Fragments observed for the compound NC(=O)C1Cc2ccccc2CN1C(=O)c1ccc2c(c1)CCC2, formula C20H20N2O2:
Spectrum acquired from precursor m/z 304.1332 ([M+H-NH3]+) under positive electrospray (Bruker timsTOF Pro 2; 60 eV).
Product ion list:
abundant (above 30% of base peak):
91.0551 [C7H7+], 115.0550 [C9H7+], 117.0708 [C9H9+], 145.0654 [C10H9O+]
low abundance (below 5%):
135.0807
CCS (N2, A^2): 173.4
